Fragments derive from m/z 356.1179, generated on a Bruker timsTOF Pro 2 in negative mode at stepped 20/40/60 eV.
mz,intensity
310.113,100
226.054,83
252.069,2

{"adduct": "[M+HCOO]-", "neutral_mass": "311.1191", "formula": "C15H21NO4S", "fragments": "310.113 C15H20NO4S-, 226.054 C10H12NO3S-", "name": "4-ethyl-3-methanesulfonyl-N-[(1r,3s)-3-hydroxy-3-methylcyclobutyl]benzamide", "smiles": "CS(=O)(=O)c1cc(C(=O)NC2CC(C)(O)C2)ccc1CC"}
